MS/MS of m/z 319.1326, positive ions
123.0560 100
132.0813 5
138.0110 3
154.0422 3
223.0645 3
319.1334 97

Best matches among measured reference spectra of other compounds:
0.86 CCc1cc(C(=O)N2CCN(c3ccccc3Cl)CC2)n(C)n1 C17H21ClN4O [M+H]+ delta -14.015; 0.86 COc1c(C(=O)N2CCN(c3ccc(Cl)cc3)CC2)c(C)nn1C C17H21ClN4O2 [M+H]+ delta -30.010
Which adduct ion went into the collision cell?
[M+H]+
Candidate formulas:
C11H16F2N6O3 (+0.4 ppm), C9H18F4N6S (+1.1 ppm), C16H19ClN4O (+1.8 ppm), C15H23ClO5 (+6.0 ppm), C9H16ClFN10 (+6.7 ppm); 55 CHNOPSFCl formulas within 10 ppm
Q: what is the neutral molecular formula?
C16H19ClN4O
Structure, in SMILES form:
Cc1cc(C(=O)N2CCN(c3ccc(Cl)cc3)CC2)n(C)n1
Compound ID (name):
1-(4-chlorophenyl)-4-(1,3-dimethyl-1H-pyrazole-5-carbonyl)piperazine
Instrument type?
Bruker timsTOF Pro 2
Energy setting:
stepped 20/40/60 eV
CCS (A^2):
181.3
